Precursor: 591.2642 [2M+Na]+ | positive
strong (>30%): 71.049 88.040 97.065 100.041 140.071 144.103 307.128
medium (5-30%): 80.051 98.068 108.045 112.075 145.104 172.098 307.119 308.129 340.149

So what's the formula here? C13H20N2O5
Fragment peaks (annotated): 144.103 C7H14NO2+; 140.071 C7H10NO2+; 100.041 C4H6NO2+; 97.065 C6H9O+; 71.049 C4H7O+
Total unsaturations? 5
SMILES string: COCc1cc(C(=O)N2CC(OC)CC2COC)no1
Which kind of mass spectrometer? Bruker timsTOF Pro 2
Energy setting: 60 eV
CCS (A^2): 242.8
